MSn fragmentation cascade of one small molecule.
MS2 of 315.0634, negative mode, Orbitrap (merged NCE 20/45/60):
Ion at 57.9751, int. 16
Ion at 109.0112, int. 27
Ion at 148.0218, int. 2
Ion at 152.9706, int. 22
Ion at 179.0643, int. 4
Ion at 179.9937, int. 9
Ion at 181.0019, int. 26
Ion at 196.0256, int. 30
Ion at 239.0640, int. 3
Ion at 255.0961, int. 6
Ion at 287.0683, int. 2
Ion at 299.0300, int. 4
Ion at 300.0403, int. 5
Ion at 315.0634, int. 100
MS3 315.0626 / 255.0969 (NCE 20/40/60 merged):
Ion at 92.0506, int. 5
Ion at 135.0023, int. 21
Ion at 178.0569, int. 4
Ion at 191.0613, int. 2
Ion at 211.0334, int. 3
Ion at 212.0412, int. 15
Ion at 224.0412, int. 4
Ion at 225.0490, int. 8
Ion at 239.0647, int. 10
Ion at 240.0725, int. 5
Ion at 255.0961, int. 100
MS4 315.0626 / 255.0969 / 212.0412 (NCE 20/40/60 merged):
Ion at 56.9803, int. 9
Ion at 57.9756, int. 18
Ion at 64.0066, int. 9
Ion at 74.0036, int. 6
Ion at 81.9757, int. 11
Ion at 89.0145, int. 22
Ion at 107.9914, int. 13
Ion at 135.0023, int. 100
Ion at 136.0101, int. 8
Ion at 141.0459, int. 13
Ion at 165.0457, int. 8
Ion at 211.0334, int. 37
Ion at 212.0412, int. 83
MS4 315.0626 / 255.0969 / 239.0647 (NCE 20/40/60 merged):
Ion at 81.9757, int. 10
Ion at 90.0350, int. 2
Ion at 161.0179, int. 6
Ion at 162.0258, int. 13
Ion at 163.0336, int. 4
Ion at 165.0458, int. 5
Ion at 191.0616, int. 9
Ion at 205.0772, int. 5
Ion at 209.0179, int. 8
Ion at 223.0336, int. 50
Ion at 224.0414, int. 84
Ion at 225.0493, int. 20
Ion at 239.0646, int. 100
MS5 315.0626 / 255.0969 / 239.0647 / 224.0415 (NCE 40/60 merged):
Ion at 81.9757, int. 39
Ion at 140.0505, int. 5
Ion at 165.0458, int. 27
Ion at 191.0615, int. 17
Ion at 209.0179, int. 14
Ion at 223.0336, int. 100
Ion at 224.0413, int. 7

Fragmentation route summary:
C16H15N2OS2-, minus COS gives C15H15N2S-, minus C3H7 gives C12H8N2S-
C16H15N2OS2-, minus COS gives C15H15N2S-, minus CH4 gives C14H11N2S-, minus CH3 gives C13H8N2S-
adduct	[M-H]-
formula	C16H16N2OS2
smiles	CC(C)Cc1csc2[nH]c(=S)n(-c3ccccc3)c(=O)c12
